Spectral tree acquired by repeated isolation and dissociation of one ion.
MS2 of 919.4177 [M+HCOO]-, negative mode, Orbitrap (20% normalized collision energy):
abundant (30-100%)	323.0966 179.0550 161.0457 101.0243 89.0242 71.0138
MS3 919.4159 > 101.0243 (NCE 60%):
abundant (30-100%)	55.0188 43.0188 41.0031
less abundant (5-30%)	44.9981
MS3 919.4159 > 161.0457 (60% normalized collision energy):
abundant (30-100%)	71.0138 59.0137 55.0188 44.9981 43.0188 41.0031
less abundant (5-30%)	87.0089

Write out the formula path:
C43H67O21- -(C39H62O18)-> C4H5O3-
C43H67O21- -(C37H58O16)-> C6H9O5-
Formula	C42H66O19
Class	Steroid lactones
Smiles	C1(OC2OC(CO)C(OC3OC(CO)C(O)C(O)C3O)C(O)C2O)C(C)OC(OC2CCC3(C)C(CCC4C3CCC35COC6(COC(=O)C6)C3CCC45O)C2)C(O)C1OC
